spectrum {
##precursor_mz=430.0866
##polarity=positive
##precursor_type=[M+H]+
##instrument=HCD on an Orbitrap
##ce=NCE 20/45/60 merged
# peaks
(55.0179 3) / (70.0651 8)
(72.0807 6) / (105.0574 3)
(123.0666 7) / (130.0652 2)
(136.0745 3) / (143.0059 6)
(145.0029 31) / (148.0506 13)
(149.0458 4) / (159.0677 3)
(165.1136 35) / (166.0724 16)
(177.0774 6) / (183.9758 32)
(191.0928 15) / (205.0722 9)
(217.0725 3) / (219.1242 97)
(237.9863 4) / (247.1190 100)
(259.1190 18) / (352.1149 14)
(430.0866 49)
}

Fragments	247.1190 C12H15N4O2+, 219.1242 C11H15N4O+, 165.1136 C8H13N4+
Formula	C19H20BrN5O2
Rdbe	12
Smiles	c1ccc(Br)cc1N1CC(C(=O)Nc2cncnc2N2CCCC2)CC1=O
